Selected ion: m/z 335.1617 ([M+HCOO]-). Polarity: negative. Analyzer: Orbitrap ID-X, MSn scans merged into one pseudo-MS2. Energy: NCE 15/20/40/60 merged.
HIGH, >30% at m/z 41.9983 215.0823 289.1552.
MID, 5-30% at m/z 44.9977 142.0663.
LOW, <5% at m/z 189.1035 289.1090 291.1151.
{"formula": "C16H22N2O3", "rdbe": "7", "groups": "alcohol, carbamate, benzene ring, indole", "name": "Boc-d-tryptophanol", "smiles": "CC(C)(C)OC(=O)NC(CO)Cc1c[nH]c2ccccc12"}
